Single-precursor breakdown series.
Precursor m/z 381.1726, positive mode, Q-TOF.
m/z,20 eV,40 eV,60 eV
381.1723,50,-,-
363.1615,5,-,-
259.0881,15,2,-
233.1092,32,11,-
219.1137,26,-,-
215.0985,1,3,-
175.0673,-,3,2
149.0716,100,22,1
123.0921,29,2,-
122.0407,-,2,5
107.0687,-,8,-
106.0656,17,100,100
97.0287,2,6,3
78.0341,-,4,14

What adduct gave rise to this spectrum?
[M+H]+
Fragment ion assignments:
259.0881 C14H12FN2O2+, 233.1092 C13H14FN2O+, 219.1137 C12H15N2O2+, 123.0921 C7H11N2+, 106.0656 C7H8N+, 78.0341 C5H4N+
Formula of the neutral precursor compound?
C21H21FN4O2
Assigned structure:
C(C)(NC(=O)C1CCOC1c1cnn(-c2ccccc2F)c1)c1ccccn1
